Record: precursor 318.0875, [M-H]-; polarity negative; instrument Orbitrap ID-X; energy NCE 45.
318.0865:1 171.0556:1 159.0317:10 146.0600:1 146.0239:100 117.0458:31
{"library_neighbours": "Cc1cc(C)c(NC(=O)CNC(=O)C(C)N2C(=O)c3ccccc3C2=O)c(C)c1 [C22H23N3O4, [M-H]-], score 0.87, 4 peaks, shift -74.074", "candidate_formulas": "C13H13F4N3O2 (+1.2 ppm), C18H13N3O3 (-2.9 ppm), C9H15FN7O3P (-3.2 ppm); 32 CHNOPSFCl formulas within 5 ppm", "formula": "C18H13N3O3", "fragments": "159.0317 C9H5NO2-, 146.0239 C8H4NO2-, 117.0458 C7H5N2-", "smiles": "CC(C(=O)Nc1ccccc1C#N)N1C(=O)c2ccccc2C1=O"}
